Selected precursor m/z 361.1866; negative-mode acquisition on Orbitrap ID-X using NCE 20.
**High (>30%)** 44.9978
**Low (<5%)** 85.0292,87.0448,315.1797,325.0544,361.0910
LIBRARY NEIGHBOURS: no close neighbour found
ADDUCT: [M+HCOO]-
FORMULA: C16H28O6
SMILES: CCCC(O)CC1CC(O)C=CC(O)C(O)C(C)(C)C(=O)O1
